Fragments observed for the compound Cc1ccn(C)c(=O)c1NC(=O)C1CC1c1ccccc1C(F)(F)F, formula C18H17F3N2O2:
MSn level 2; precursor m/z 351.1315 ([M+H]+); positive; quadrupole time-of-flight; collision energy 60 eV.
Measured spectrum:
DOMINANT (over 30%): m/z 89.039	90.047	116.063	139.087	144.058	145.046	164.044	165.052	193.047	195.042
Collision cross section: 174.0
